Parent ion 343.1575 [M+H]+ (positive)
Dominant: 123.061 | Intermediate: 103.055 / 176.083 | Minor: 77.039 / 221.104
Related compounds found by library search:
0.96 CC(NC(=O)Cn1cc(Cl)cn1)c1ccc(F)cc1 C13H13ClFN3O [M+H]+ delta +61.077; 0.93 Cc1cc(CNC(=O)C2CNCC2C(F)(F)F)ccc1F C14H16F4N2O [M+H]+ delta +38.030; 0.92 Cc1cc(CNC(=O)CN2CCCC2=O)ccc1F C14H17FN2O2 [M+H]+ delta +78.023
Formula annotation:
C18H19FN4O2
Give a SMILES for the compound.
Cc1ccc(CNC(=O)c2cc(N3CCNC(=O)C3)ccn2)cc1F
Instrument:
Bruker timsTOF Pro 2
Energy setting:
40 eV
CCS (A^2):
190.6
